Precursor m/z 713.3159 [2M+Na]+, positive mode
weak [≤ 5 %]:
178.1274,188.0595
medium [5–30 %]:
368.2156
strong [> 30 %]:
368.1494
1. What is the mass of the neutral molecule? 345.1623
2. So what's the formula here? C17H23N5OS
3. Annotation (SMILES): c1(Nc2ccccn2)nc(C(=O)N(CC)C2CCN(CC)C2)cs1
4. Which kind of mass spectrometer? Bruker timsTOF Pro 2
5. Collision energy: stepped 20/40/60 eV
